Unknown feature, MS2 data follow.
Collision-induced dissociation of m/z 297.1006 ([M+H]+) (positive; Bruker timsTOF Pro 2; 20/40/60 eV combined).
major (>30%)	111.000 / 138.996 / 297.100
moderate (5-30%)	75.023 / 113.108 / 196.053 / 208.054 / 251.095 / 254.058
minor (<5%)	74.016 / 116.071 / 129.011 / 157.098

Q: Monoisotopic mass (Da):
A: 296.0928
Q: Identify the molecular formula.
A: C14H17ClN2O3
Q: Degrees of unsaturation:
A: 7
Q: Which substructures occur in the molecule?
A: carboxylic acid, amide, tertiary amine, benzene ring, aryl chloride
Q: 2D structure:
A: C1CN(CC(=O)O)CCN(C(=O)c2ccc(Cl)cc2)C1
